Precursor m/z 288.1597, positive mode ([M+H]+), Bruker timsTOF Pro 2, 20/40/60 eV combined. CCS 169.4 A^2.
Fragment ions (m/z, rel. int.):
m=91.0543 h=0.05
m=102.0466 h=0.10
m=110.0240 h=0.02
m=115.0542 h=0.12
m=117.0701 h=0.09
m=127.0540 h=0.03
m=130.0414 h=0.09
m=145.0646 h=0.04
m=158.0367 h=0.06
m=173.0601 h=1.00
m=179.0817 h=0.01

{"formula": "C17H21NO3", "smiles": "CCc1oc2ccccc2c1C(=O)NCC1CCOCC1"}
